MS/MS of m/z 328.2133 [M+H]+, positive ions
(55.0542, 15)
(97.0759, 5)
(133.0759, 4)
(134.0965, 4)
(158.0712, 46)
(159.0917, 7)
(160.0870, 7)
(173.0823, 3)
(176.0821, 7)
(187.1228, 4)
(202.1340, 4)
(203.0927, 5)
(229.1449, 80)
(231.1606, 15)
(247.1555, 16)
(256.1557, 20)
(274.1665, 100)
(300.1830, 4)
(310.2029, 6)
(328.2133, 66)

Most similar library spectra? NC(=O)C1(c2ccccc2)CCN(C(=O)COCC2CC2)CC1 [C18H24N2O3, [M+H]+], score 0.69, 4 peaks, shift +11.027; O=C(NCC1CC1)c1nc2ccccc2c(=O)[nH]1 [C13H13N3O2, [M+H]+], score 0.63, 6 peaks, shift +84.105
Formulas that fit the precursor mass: C18H25N5O (+0.3 ppm), C10H29N7O3S (+2.3 ppm), C15H26FN5O2 (-3.1 ppm), C16H30N3O2P (-4.7 ppm); 9 CHNOPSFCl formulas within 5 ppm
Predicted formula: C18H25N5O
In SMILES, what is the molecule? CCN(CC)c1nc(C(=O)NCC2CC2)nc2nc(C)cc(C)c12
Name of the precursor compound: N-(CYCLOPROPYLMETHYL)-4-(DIETHYLAMINO)-5,7-DIMETHYLPYRIDO[2,3-D]PYRIMIDINE-2-CARBOXAMIDE
Instrument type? Orbitrap ID-X
Energy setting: NCE 45%
